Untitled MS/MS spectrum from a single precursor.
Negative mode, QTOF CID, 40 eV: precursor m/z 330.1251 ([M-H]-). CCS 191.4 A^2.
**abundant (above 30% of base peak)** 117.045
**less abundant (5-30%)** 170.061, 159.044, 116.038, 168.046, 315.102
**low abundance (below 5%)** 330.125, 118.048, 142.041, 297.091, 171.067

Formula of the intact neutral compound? C20H17N3O2
Write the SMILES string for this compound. COc1ccc2cc(CNC(=O)c3c[nH]c4ncccc34)ccc2c1
